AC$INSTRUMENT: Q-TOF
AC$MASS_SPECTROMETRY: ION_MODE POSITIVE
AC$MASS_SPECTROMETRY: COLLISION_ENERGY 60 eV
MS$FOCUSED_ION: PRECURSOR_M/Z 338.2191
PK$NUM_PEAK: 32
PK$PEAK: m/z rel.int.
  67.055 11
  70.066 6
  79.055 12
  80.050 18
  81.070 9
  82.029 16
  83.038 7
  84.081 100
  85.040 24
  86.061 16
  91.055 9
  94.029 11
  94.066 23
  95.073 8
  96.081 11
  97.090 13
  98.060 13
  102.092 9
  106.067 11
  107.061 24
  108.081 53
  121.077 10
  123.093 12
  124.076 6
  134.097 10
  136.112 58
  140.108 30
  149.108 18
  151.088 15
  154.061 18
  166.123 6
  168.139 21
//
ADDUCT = [M+H]+
FORMULA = C16H27N5O3
RDBE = 6
GROUPS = amide, methoxy, tertiary amine, pyrrolidine
SMILES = COCCn1cc(C(=O)NC2CCCC2N2CCC(OC)C2)nn1
